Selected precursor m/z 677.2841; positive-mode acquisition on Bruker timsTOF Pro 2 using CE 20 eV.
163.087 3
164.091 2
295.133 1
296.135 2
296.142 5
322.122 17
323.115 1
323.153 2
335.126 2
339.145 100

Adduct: [2M+H]+
Formula: C18H18N4O3
Precursor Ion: C36H37N8O6+
Smiles: COc1ccc(-c2nc(CNc3ccc(C(N)=O)c(C)c3)no2)cc1
